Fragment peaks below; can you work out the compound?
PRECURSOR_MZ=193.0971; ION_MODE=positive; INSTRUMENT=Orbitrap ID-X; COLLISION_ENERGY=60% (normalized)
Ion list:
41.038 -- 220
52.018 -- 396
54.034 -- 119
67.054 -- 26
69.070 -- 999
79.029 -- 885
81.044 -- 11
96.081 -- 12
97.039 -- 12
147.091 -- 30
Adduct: [M+H]+
Formula: C10H12N2O2
Smiles: O=C(O)c1ccnc(C2CCCC2)n1
